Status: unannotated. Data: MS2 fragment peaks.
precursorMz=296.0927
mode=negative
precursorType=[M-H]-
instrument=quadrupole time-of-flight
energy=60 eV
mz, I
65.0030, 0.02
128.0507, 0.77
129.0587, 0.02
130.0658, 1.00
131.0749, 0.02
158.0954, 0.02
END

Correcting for [M-H]-, the parent compound comes out at 296.0927 + 1.0073 = 297.1000 Da.
37 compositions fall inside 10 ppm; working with C17H15NO4 (-0.4 ppm; RDBE 11).
Subformula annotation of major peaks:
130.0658 C9H8N-, loss of C8H6O4
128.0507 C9H6N-, loss of C8H8O4
Answer: C17H15NO4, C1CC2(C1)CN(C(=O)c1cc(C(=O)O)co1)c1ccccc12
